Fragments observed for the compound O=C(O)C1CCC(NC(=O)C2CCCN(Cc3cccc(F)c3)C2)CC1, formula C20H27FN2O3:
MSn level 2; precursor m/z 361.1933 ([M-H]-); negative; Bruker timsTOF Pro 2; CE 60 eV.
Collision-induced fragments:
95.0305 1000 | 124.0769 334 | 75.0239 243 | 142.0872 243 | 109.0444 80 | 261.1400 47 | 134.0419 42 | 180.1376 36 | 154.1266 32 | 96.0453 31 | 196.0976 24
Ion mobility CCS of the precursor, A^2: 188.1
